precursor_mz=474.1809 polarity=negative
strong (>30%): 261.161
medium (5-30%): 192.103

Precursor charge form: [M+Cl]-. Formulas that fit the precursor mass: C25H33N3S2 (-0.2 ppm), C24H29N3O5 (+1.8 ppm), C15H34N7O4PS (-3.6 ppm), C17H32ClF2N7S (+4.2 ppm), C19H29F4N3O4 (+4.7 ppm); 60 CHNOPSFCl formulas within 5 ppm. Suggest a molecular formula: C24H29N3O5. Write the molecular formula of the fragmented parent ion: C24H29ClN3O5-. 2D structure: COc1cccc(CNC(=O)C2(C)CCCN(C(=O)Nc3ccc4c(c3)OCCO4)C2)c1. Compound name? N1-(2,3-DIHYDRO-1,4-BENZODIOXIN-6-YL)-N3-[(3-METHOXYPHENYL)METHYL]-3-METHYLPIPERIDINE-1,3-DICARBOXAMIDE. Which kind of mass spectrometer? Orbitrap ID-X. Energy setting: 60% (normalized).
